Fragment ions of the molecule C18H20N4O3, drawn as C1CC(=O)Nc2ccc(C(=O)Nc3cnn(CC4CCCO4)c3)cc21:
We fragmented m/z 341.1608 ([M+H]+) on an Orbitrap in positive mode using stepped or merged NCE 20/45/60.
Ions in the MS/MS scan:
30-100%: m/z 341.1606 / 174.0554 / 43.0179
5-30%: m/z 257.1033 / 118.0655 / 85.0647 / 67.0542 / 57.0699
